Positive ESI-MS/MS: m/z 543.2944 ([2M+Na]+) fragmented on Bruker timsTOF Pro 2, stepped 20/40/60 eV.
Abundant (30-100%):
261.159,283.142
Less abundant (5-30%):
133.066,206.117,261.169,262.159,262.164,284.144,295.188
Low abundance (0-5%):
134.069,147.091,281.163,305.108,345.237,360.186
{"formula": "C15H20N2O2", "precursor_ion": "C30H40N4NaO4+", "fragments": "283.142 C15H20N2NaO2+; 133.066 C9H9O+", "name": "2-[1-(2,3-dimethylbenzoyl)pyrrolidin-3-yl]acetamide", "smiles": "Cc1c(C)cccc1C(=O)N1CCC(CC(N)=O)C1"}
